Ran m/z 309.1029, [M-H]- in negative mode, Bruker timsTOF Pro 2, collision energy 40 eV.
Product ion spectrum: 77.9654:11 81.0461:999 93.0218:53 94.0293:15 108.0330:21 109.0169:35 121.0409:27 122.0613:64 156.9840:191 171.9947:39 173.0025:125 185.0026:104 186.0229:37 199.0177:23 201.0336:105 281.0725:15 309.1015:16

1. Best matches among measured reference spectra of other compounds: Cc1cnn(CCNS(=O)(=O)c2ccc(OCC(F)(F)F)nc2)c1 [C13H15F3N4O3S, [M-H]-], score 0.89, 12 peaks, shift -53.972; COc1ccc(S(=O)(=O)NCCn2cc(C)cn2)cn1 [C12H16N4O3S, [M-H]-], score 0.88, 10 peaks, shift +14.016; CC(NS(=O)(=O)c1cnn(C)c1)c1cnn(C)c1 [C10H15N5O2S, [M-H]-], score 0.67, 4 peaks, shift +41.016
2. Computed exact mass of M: 310.1100
3. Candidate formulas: C13H18N4O3S (+0.7 ppm), C21H14N2O (-1.4 ppm), C9H17F2N6O2P (-5.5 ppm); 46 CHNOPSFCl formulas within 10 ppm
4. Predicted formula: C13H18N4O3S
5. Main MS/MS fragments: 201.0336 C7H9N2O3S-, 173.0025 C5H5N2O3S-, 81.0461 C4H5N2-
6. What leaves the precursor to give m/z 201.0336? C6H8N2
7. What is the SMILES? CCOc1ccc(S(=O)(=O)NCCn2cc(C)cn2)cn1
8. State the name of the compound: 6-ethoxy-N-[2-(4-methyl-1H-pyrazol-1-yl)ethyl]pyridine-3-sulfonamide
